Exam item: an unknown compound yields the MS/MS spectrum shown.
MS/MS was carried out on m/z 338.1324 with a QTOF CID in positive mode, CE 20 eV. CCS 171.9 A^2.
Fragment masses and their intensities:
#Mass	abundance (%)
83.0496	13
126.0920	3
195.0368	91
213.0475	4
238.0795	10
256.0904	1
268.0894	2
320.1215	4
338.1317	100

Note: [M+H]+ assumed; M = 338.1324 - 1.0073 = 337.1251 Da.
Elemental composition C16H17F2N3O3 (+3.9 ppm, RDBE 9), picked from 58 formulas within 10 ppm.
Here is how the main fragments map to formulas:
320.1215 C16H16F2N3O2+, loss of water (H2O)
238.0795 C11H10F2N3O+, loss of C5H8O2
195.0368 C9H5F2N2O+, loss of C7H13NO2
126.0920 C7H12NO+, loss of C9H6F2N2O2
83.0496 C5H7O+, loss of C11H11F2N3O2
Best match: O=C(c1cccc2[nH]c(C(F)F)nc12)N1CCOC2(CCOC2)C1 [C16H17F2N3O3]
